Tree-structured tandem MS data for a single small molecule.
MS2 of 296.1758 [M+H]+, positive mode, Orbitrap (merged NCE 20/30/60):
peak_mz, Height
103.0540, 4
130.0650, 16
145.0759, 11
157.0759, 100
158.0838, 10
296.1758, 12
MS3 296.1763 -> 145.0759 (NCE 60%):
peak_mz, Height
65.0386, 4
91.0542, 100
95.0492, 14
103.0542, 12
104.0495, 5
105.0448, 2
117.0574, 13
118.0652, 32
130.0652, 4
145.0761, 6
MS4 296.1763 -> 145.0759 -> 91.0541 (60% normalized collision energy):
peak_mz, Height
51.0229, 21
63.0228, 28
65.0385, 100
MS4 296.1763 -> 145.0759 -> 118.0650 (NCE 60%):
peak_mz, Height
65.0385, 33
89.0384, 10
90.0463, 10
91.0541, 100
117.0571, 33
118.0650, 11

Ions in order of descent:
C18H22N3O+ -(C9H13NO)-> C9H9N2+ -(C2H2N2)-> C7H7+
C18H22N3O+ -(C9H13NO)-> C9H9N2+ -(CHN)-> C8H8N+
Formula: C18H21N3O
Smiles: O=C(NCc1ccc(-c2cnc[nH]2)cc1)C1CC12CCCC2
